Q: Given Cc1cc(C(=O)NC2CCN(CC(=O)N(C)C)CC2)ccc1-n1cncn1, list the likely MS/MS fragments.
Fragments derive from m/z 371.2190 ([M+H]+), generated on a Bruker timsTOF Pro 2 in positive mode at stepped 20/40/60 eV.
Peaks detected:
104.050,9.3
131.061,5.7
132.045,6.1
159.058,12.6
186.067,93.4
255.125,48.0
298.167,49.1
371.219,100.0
